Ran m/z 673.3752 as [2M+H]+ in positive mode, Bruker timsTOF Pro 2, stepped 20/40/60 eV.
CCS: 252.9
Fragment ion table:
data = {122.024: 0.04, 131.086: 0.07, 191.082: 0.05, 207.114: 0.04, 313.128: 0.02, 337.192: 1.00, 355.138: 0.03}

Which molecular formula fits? C21H24N2O2. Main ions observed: 337.192 C21H25N2O2+, 207.114 C11H15N2O2+, 191.082 C10H11N2O2+, 131.086 C10H11+, 122.024 C6H4NO2+. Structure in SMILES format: O=C(c1cc[nH]c(=O)c1)N1CCCC1CC1CCCc2ccccc21.
